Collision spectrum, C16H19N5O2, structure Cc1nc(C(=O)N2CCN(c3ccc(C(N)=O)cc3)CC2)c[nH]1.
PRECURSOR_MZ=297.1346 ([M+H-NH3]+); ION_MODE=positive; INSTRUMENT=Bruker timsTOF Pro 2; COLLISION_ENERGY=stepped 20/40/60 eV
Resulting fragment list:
strong, >30%: 109.040 178.097 297.136. medium, 5-30%: 77.039 81.046 105.033 146.060 147.065 177.116 189.103. weak, <5%: 81.057 104.050 106.039 108.058 118.066 132.047.
Ion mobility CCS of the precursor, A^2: 173.0
